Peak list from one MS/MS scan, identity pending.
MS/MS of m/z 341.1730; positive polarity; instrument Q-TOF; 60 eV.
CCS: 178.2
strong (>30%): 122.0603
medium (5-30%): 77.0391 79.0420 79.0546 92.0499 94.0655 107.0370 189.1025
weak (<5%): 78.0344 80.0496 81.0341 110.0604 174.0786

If [M+H]+ is correct, the neutral compound is 341.1730 - 1.0073 = 340.1657 Da.
With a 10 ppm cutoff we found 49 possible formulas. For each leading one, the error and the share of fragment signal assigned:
C14H21FN6O3 -0.6 ppm, 100%
C17H20N6O2 +2.8 ppm, 100%
C12H21ClN10 +5.3 ppm, 100%
C16H24N2O6 +6.7 ppm, 100%
C12H18F2N10 -7.9 ppm, 100%
Coverage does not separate C17H20N6O2 from C12H21ClN10; the formula is C17H20N6O2 (+2.8 ppm, RDBE 11).
Diagnostic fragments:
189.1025 C11H13N2O+, loss of C6H8N4O
122.0603 C7H8NO+, loss of C10H13N5O
94.0655 C6H8N+, loss of C11H13N5O2
92.0499 C6H6N+, loss of C11H15N5O2
80.0496 C5H6N+, loss of C12H15N5O2
79.0420 C5H5N+, loss of C12H16N5O2
77.0391 C6H5+, loss of C11H16N6O2
Likely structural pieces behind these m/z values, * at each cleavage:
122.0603 *Cc1cccc(OC)n1
94.0655 *Cc1cccc(*)n1
92.0499 *Cc1cccc(*)n1
80.0496 *c1cccc(*)n1
Note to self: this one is COC1CC(c2nnc3cnccn23)N(Cc2cccc(OC)n2)C1, C17H20N6O2.
